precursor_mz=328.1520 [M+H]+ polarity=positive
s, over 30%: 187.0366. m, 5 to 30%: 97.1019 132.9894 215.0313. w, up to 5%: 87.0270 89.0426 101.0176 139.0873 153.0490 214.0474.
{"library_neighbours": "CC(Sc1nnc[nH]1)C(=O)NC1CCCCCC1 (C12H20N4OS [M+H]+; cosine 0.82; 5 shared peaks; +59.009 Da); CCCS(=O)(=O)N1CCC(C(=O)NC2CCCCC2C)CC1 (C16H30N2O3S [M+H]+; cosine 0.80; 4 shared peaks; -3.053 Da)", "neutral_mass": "327.1439", "formula": "C15H25N3OS2", "precursor_ion": "C15H26N3OS2+", "fragments": "215.0313 C8H11N2OS2+; 187.0366 C7H11N2S2+; 132.9894 C3H5N2S2+; 97.1019 C7H13+", "smiles": "Cc1nnc(SC(C(=O)NC2CCCCCC2)C(C)C)s1", "instrument": "Bruker timsTOF Pro 2", "collision_energy": "40 eV", "ccs": "181.2"}
